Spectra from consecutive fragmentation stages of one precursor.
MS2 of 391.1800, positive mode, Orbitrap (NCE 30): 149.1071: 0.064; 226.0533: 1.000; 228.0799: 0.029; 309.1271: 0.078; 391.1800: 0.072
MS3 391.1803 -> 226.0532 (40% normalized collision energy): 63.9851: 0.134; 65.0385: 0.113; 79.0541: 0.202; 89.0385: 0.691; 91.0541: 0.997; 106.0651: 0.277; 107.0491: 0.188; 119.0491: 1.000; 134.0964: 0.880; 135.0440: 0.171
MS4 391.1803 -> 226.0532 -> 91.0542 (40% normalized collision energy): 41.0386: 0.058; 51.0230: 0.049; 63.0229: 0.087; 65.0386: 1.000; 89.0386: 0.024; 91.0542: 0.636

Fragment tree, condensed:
C19H27N4O3S+ -(C9H15N3)-> C10H12NO3S+ -(C3H5NO3S)-> C7H7+
{"adduct": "[M+H]+", "formula": "C19H26N4O3S", "smiles": "CCNS(=O)(=O)c1ccc(C)c(C(=O)N2CCCCC2c2ccnn2C)c1"}
